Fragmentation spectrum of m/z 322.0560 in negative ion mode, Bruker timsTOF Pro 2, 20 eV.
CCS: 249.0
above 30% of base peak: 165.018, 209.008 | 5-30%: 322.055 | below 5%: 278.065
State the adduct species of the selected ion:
[M-H]-
Formula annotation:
C15H14FNO4S
SMILES:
C1(C(=O)O)COCCN1C(=O)c1sc2cccc(F)c2c1C
